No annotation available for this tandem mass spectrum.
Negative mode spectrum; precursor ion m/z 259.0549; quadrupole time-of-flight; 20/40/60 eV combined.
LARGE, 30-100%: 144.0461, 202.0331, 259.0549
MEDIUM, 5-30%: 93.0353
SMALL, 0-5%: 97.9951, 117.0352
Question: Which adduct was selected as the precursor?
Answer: [M-H]-
Question: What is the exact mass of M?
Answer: 260.0619
Question: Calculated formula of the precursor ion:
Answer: C13H11N2O2S-
Question: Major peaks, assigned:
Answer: 202.0331 C11H8NOS-; 117.0352 C8H5O-; 93.0353 C6H5O-
Question: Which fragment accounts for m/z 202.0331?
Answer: C11H8NOS-
Question: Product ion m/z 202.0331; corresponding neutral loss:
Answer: C2H3NO
Question: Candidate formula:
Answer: C13H12N2O2S
Question: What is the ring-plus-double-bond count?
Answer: 9
Question: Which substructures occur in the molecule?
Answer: amide, phenol, benzene ring, thiazole
Question: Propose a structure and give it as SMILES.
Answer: CNC(=O)c1cnc(C=Cc2ccc(O)cc2)s1
